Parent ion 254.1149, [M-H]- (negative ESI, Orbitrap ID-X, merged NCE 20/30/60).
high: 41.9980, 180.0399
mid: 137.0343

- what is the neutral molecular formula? C11H17N3O4
- Peaks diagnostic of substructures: 41.9980 = cyanate
- Class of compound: Amino acids, peptides, and analogues
- Putative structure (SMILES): CC(C)(C)OC(=O)NC(Cc1cnc[nH]1)C(=O)O
- Chemical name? Boc-His-OH
